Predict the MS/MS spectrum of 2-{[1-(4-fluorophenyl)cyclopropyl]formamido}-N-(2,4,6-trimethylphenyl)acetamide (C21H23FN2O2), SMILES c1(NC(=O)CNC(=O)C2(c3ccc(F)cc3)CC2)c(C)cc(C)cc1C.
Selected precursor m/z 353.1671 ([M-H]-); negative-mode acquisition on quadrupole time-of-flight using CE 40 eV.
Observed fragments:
big peaks [above 30% of base peak]:
217.098 [C12H13N2O2-]	134.098 [C9H12N-]
mid-size peaks [5-30%]:
218.062	217.054	190.067 [C11H9FNO-]	189.104 [C11H13N2O-]	135.061 [C9H8F-]	133.046 [C9H6F-]
CCS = 189.2
